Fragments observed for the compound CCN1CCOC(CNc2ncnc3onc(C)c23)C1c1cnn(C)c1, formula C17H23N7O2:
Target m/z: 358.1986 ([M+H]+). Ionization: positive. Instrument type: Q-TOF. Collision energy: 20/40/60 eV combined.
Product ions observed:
70.0657 → 10
72.0813 → 25
95.0609 → 30
107.0245 → 11
109.0765 → 36
121.0764 → 8
123.0920 → 5
125.0714 → 27
126.0919 → 10
137.0713 → 10
148.0879 → 6
163.0621 → 9
196.1447 → 48
208.1448 → 100
313.1410 → 16
358.1990 → 47
